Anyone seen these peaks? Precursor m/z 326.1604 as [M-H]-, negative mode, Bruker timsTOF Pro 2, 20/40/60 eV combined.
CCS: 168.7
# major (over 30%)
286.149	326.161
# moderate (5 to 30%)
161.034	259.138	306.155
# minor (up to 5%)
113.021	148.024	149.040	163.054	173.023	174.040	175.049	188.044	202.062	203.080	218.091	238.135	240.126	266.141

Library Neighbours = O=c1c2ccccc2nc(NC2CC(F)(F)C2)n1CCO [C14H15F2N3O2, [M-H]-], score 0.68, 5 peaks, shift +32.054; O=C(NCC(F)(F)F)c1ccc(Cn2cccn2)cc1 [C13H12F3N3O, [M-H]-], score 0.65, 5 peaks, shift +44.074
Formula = C15H20F3N5
Fragments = 306.155 C15H18F2N5-, 286.149 C15H17FN5-, 203.080 C9H10F3N2-, 161.034 C6H4F3N2-
Smiles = FC(F)(F)c1cc(C2CCCN(CCCc3cn[nH]c3)C2)n[nH]1
Name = 1-[3-(1H-pyrazol-4-yl)propyl]-3-[5-(trifluoromethyl)-1H-pyrazol-3-yl]piperidine
